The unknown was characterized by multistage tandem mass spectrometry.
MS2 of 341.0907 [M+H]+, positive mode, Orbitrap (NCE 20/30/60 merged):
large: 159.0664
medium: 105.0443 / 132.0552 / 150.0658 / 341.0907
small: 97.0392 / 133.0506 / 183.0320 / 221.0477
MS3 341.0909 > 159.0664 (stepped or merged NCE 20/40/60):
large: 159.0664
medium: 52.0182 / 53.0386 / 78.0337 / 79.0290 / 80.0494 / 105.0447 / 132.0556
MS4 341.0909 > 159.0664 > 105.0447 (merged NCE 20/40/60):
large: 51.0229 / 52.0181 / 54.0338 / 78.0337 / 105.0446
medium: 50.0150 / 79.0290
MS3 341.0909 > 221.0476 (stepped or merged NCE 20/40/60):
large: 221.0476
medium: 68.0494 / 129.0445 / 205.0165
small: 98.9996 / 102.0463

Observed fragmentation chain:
C16H14ClN6O+ -(C8H7ClN2O)-> C8H7N4+ -(C2H2N2)-> C6H5N2+
C16H14ClN6O+ -(C5H4N4)-> C11H10ClN2O+
Q: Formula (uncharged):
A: C16H13ClN6O
Q: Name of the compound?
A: 3-{3-[(5-chloro-1,3-benzoxazol-2-yl)(methyl)amino]azetidin-1-yl}pyrazine-2-carbonitrile
Q: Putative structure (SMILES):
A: CN(c1nc2cc(Cl)ccc2o1)C1CN(c2nccnc2C#N)C1
